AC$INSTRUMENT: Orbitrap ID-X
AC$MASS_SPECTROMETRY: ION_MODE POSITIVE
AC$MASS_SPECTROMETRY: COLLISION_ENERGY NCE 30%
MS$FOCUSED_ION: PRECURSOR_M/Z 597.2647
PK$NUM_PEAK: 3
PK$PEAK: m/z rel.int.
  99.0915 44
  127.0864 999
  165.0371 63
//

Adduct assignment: [M+H]+. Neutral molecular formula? C33H36N6O3S. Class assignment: Benzenoids > Benzene and substituted derivatives > Anilides. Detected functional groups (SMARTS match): amide; lactam; tertiary amine; aniline nitrogen; benzene ring; piperazine; thiophene. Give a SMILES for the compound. Cc1c(NC(=O)c2cc3c(s2)CCCC3)cccc1-c1cn(C)c(=O)c(Nc2ccc(C3C(=O)N(C)CCN3C)cc2)n1.
